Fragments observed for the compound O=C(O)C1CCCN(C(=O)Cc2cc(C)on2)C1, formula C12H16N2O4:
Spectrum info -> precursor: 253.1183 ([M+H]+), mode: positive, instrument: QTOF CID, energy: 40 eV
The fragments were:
MAJOR, above 30% of base peak at m/z 84.0815 [C5H10N+] 96.0448 [C5H6NO+] 112.0758 [C6H10NO+] 124.0398 [C6H6NO2+].
MODERATE, 5-30% at m/z 130.0868 [C6H12NO2+].
MINOR, below 5% at m/z 82.0657 [C5H8N+].
